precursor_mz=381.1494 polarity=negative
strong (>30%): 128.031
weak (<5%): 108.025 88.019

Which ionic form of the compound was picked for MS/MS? [M+HCOO]-
Formulas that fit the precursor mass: C17H21F5O (-0.2 ppm), C15H18F2N6O (+0.5 ppm), C25H20O (-0.6 ppm), C12H19F3N6O2 (-2.9 ppm), C11H25N6O2PS (+4.4 ppm); 25 CHNOPSFCl formulas within 5 ppm
Based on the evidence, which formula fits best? C15H18F2N6O
Elemental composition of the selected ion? C16H19F2N6O3-
Tentative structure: CN(C)c1ncc(NC(=O)Nc2cc(F)cc(F)c2)c(N(C)C)n1
Which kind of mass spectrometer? Orbitrap ID-X
CE: 60% (normalized)
